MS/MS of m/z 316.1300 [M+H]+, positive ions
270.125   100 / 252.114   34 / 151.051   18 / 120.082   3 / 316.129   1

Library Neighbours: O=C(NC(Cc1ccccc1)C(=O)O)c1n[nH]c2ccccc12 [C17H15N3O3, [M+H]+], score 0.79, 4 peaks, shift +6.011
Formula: C16H17N3O4
Fragments: 270.125 C15H16N3O2+, 252.114 C15H14N3O+, 151.051 C7H7N2O2+
Groups: carboxylic acid, amide, benzene ring
Smiles: Cc1n[nH]c(=O)c(C(=O)NC(Cc2ccccc2)C(=O)O)c1C
Instrument: Bruker timsTOF Pro 2
Collision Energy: 20 eV
Ccs: 248.8
